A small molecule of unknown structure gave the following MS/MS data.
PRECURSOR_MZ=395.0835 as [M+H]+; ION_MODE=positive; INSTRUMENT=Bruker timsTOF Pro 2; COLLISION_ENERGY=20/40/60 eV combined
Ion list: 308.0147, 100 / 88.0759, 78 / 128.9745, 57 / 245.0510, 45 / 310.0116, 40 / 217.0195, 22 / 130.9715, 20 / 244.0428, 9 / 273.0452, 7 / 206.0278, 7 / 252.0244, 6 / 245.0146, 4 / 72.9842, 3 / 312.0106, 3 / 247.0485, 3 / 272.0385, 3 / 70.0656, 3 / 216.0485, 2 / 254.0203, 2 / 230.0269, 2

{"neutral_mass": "394.0754", "precursor_ion": "C18H20ClN2O4S+", "fragments": "308.0147 C14H11ClNO3S+; 128.9745 C5H2ClO2+; 88.0759 C4H10NO+", "neutral_losses": "C4H9NO (morpholine) to 308.0147", "formula": "C18H19ClN2O4S", "rdbe": "10", "groups": "amide, morpholine, furan, thiophene, aryl chloride", "smiles": "O=C(Nc1sc2c(c1C(=O)N1CCOCC1)CCCC2)c1ccc(Cl)o1"}
